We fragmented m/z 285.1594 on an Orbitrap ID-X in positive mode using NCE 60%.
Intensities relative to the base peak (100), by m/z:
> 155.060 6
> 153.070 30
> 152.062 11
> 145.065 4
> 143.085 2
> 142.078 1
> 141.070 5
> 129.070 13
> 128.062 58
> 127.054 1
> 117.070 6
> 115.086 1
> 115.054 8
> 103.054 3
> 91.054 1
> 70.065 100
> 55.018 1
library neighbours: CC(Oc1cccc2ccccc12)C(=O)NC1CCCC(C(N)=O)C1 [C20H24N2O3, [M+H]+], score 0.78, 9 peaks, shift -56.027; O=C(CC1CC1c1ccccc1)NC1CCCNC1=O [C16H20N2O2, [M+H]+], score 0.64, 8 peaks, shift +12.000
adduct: [M+H]+
formula: C17H20N2O2
fragments: 153.070 C12H9+; 152.062 C12H8+; 129.070 C10H9+; 128.062 C10H8+; 70.065 C4H8N+
smiles: N(C(=O)C1CCCN1)C1c2ccccc2CC1OCC#C
